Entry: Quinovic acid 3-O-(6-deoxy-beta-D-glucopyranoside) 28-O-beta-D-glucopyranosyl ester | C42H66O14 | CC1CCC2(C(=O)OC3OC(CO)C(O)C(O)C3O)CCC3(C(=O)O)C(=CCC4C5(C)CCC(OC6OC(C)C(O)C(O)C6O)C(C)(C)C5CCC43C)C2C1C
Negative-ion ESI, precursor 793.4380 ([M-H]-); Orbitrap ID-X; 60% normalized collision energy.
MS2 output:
	71.0135;1000
	89.0242;620
	587.3930;689
